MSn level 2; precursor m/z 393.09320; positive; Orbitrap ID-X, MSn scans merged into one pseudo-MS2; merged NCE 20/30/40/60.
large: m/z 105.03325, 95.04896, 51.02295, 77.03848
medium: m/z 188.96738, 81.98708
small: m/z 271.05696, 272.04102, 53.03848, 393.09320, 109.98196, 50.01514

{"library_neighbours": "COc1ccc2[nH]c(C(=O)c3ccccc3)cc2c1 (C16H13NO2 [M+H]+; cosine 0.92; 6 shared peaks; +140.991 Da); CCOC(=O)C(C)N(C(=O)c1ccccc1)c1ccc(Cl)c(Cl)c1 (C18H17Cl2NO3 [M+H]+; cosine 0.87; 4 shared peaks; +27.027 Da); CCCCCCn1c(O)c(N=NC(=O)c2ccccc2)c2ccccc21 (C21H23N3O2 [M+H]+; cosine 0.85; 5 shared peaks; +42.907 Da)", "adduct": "[M+H]+", "formula": "C18H20N2O4S2", "groups": "amide, sulfone, benzene ring, piperidine, thiophene", "smiles": "CS(=O)(=O)c1csc(C(=O)N2CCC(NC(=O)c3ccccc3)CC2)c1"}
